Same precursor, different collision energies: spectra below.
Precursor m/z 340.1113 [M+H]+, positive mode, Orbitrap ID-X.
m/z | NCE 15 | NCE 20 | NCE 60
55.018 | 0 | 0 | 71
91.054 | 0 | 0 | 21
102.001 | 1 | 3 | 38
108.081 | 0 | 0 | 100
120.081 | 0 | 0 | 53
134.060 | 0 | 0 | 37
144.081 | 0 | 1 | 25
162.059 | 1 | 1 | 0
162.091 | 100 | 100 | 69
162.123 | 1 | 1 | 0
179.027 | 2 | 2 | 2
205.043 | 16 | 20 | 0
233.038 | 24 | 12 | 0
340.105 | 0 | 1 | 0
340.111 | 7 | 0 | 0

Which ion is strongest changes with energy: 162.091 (C10H12NO+) at the low end, 108.081 (C7H10N+) at the high end.
formula: C18H17N3O2S
smiles: Cc1ccccc1NC(=O)CCSc1nnc(-c2ccccc2)o1
